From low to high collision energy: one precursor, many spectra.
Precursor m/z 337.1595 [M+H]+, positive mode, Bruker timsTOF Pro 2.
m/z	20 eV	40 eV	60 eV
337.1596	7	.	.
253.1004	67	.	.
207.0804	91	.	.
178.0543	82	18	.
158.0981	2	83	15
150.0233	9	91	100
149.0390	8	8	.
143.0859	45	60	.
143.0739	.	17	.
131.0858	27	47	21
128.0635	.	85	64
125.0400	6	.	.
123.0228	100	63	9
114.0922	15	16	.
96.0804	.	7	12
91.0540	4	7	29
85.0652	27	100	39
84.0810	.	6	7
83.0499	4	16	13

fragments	253.1004 C12H17N2O2S+; 178.0543 C6H12NO3S+; 150.0233 C4H8NO3S+; 143.0859 C11H11+; 143.0739 C10H9N+; 131.0858 C10H11+; 128.0635 C10H8+; 114.0922 C6H12NO+
formula	C17H24N2O3S
smiles	CN(C1CCOCC1)S(=O)(=O)N1CC=C(c2ccccc2)CC1
